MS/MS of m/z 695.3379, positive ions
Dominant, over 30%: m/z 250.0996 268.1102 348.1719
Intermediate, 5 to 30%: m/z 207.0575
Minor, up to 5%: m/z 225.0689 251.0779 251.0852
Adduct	[2M+H]+
Formula	C18H22FN3O3
Instrument	Bruker timsTOF Pro 2
Collision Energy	40 eV
Ccs	247.4
